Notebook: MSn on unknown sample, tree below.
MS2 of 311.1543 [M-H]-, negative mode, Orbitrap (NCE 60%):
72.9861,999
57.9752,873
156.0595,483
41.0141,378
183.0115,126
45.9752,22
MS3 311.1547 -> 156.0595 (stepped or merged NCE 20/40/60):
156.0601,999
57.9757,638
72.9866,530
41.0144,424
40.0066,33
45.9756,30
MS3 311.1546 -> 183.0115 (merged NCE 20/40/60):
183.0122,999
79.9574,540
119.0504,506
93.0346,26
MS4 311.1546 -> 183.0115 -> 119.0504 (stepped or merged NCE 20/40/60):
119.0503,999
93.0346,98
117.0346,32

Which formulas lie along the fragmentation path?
C14H23N4O2S- -(C8H13NO2)-> C6H10N3S-
C14H23N4O2S- -(C8H18N)-> C6H5N3O2S-
What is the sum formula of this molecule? C14H24N4O2S. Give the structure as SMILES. CC1(C)CC(NC(=O)Nc2nnc(C(C)(C)C)s2)CCO1.
